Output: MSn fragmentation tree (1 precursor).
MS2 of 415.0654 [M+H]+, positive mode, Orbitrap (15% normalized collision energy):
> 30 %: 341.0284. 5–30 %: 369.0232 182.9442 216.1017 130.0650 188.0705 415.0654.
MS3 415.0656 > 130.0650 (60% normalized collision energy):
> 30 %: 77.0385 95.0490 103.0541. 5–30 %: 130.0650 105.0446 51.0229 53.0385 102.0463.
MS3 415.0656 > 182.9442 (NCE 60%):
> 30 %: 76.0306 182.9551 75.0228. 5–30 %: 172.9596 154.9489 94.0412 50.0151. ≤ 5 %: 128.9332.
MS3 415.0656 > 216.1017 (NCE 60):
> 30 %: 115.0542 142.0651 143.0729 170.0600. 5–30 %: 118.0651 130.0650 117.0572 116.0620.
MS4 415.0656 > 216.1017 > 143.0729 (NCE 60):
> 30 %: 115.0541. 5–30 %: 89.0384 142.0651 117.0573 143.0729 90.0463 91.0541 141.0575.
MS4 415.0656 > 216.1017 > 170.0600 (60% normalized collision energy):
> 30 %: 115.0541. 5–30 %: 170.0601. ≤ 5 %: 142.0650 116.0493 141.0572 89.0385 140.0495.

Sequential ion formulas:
C20H20BrN2O3+ -(C11H12BrNO3)-> C9H8N+
C20H20BrN2O3+ -(C13H16N2O2)-> C7H4BrO+
C20H20BrN2O3+ -(C7H6BrNO)-> C13H14NO2+ -(C3H5O2)-> C10H9N+
C20H20BrN2O3+ -(C7H6BrNO)-> C13H14NO2+ -(C2H6O)-> C11H8NO+
FORMULA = C20H19BrN2O3
SMILES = C(=O)(NC(Cc1c[nH]c2ccccc12)C(=O)OCC)c1ccccc1Br
